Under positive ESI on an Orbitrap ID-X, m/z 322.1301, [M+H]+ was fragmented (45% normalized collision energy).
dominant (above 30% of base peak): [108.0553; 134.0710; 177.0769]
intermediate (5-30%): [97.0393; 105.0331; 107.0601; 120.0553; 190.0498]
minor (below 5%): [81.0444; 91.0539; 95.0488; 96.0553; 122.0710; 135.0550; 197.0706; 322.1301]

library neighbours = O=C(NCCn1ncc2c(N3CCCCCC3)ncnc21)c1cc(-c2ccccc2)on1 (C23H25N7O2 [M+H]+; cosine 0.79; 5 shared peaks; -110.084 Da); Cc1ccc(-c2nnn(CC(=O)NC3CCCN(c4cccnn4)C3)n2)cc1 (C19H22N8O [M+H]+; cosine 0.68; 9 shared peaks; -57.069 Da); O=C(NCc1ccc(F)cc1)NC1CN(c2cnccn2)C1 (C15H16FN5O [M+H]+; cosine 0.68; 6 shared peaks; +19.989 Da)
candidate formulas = C17H15N5O2 (+0.8 ppm), C14H24FNO2S2 (-1.3 ppm), C7H21F2N7OS2 (+3.5 ppm), C8H21ClFN5O5 (+4.0 ppm); 23 CHNOPSFCl formulas within 5 ppm
formula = C17H15N5O2
groups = amide, benzene ring
name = 5-phenyl-N-[1-(pyrazin-2-yl)azetidin-3-yl]-1,2-oxazole-3-carboxamide
smiles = O=C(NC1CN(c2cnccn2)C1)c1cc(-c2ccccc2)on1
